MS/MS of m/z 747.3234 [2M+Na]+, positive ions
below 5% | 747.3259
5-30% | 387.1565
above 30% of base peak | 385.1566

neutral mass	362.1664
formula	C19H26N2O3S
precursor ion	C38H52N4NaO6S2+
instrument	Bruker timsTOF Pro 2
collision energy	20/40/60 eV combined
ccs	274.2
